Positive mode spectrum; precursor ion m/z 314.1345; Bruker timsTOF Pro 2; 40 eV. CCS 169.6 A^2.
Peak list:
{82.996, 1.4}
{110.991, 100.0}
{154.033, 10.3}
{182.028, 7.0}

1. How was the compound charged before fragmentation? [M+H]+
2. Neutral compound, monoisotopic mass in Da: 313.1260
3. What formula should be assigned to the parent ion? C14H21FN3O2S+
4. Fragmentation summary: 182.028 C8H8NO2S+
5. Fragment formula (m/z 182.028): C8H8NO2S+
6. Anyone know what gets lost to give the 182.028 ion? C6H13FN2
7. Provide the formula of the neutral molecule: C14H20FN3O2S
8. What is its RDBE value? 6
9. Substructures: amide; secondary amine; thiophene
10. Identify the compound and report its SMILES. CN(CC(=O)N1CCNCC(C)(F)C1)C(=O)c1ccsc1
